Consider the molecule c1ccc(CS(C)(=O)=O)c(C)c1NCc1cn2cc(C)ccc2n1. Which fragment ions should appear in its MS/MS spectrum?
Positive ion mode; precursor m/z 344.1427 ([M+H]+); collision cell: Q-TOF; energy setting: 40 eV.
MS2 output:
x=119.0610 y=89 <C7H7N2+> | x=145.0769 y=1000 <C9H9N2+> | x=158.0967 y=35 | x=264.1502 y=58 <C17H18N3+>
Ion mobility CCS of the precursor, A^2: 172.9
